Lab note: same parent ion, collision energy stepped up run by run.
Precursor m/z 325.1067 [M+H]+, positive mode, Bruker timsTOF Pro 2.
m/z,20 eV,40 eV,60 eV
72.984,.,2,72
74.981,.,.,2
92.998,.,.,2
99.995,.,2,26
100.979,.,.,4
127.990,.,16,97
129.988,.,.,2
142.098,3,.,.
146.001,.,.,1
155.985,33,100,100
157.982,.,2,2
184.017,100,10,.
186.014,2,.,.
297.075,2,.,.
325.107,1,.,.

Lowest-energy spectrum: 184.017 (C8H7ClNO2+) on top. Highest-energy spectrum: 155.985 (C6H3ClNO2+) on top.
Determine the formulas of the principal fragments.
184.017 C8H7ClNO2+, 155.985 C6H3ClNO2+, 127.990 C5H3ClNO+, 99.995 C4H3ClN+
Formula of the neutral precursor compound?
C14H17ClN4O3
Structural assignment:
c1(CC)noc(CN(C)C(=O)c2cnc(OCC)c(Cl)c2)n1
Compound:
5-chloro-6-ethoxy-N-[(3-ethyl-1,2,4-oxadiazol-5-yl)methyl]-N-methylpyridine-3-carboxamide
